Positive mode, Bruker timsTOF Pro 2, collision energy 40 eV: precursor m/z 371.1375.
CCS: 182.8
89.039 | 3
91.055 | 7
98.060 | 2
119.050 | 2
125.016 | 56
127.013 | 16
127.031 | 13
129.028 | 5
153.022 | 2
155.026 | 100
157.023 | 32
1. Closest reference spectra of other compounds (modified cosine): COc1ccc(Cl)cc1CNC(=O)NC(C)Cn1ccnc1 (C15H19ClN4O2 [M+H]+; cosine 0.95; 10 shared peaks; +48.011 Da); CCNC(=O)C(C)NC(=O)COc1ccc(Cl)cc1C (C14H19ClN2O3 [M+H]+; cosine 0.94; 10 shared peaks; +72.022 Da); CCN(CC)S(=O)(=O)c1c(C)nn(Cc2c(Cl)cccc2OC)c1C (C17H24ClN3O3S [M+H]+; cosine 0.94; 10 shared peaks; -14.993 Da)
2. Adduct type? [M+H]+
3. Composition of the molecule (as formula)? C17H23ClN2O5
4. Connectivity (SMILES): COc1ccc(Cl)cc1CN1CCOC(CN(CC(=O)O)C(C)=O)C1
